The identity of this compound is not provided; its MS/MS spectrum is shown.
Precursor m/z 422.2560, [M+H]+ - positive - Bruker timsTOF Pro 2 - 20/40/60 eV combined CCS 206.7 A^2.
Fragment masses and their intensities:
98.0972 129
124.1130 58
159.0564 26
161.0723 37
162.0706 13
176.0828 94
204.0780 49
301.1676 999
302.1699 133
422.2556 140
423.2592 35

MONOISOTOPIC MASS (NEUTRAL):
421.2478
Proposed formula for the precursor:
C24H32N5O2+
Write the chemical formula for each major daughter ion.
301.1676 C16H21N4O2+, 176.0828 C9H10N3O+, 98.0972 C6H12N+
Which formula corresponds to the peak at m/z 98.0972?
C6H12N+
Neutral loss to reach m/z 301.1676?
C8H11N
What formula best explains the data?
C24H31N5O2
What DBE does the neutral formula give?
12
Functional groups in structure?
amide, tertiary amine, benzene ring, piperidine, imidazole
Compound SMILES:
C1CN(C(C)C(=O)Nc2ccc3[nH]c(=O)[nH]c3c2)CCC1CN(C)Cc1ccccc1
